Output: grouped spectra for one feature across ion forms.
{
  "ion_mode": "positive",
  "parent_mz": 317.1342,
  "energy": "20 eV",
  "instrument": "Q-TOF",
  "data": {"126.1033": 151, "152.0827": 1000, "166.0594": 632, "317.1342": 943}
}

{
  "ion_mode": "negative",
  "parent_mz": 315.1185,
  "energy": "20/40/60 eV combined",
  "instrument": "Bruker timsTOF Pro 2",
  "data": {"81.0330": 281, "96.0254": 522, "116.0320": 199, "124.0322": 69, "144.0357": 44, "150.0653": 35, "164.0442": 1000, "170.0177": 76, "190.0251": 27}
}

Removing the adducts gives 316.1269 from 317.1342 as [M+H]+; 316.1258 from 315.1185 as [M-H]-.
Q: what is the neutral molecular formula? C12H15F3N6O. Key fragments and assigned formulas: from the [M+H]+ precursor, 166.0594 C5H7F3N3+, 152.0827 C7H10N3O+, 126.1033 C6H12N3+. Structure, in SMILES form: Cc1nn(C)c(C)c1NC(=O)Nc1ccn(CC(F)(F)F)n1.
